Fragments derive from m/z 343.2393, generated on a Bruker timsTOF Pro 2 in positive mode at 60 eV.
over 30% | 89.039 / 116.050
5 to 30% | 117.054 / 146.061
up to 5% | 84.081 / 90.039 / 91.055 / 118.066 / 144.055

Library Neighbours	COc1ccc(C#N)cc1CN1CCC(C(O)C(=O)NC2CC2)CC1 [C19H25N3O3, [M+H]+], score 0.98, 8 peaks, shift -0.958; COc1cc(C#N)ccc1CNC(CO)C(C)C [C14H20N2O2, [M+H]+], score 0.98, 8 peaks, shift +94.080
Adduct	[M+H]+
Candidate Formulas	C12H32FN6O2P (+3.5 ppm), C21H30N2O2 (+3.8 ppm), C16H31ClN6 (+6.3 ppm), C26H30 (-8.0 ppm); 20 CHNOPSFCl formulas within 10 ppm
Formula	C21H30N2O2
Fragments	146.061 C9H8NO+; 116.050 C8H6N+; 89.039 C7H5+
Smiles	C1CCC(C2CC(C)CCC2O)N(Cc2ccc(C#N)cc2OC)C1
